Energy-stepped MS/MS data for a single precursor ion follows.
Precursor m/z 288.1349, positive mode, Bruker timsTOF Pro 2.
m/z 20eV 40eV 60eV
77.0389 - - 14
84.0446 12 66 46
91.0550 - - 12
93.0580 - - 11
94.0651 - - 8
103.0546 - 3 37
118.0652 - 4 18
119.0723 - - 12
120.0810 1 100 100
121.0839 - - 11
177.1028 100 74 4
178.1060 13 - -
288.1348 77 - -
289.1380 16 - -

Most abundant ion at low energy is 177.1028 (C10H13N2O+); at high energy it is 120.0810 (C8H10N+).
Adduct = [M+H]+
Fragments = 177.1028 C10H13N2O+, 120.0810 C8H10N+, 118.0652 C8H8N+, 103.0546 C8H7+, 93.0580 C6H7N+, 91.0550 C7H7+, 84.0446 C4H6NO+, 77.0389 C6H5+
Formula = C15H17N3O3
Smiles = N(C(=O)C1CCC(=O)N1)c1ccc2c(c1)C(=O)N(C)CC2
